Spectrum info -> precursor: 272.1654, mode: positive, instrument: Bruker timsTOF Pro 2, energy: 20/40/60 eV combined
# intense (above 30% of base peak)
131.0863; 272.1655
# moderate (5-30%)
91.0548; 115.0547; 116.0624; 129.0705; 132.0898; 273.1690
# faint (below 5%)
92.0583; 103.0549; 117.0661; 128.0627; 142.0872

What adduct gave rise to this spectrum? [M+H]+. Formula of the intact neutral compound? C17H21NO2. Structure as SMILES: O=C(O)C1CC2CCC1N2Cc1ccc2c(c1)CCC2.
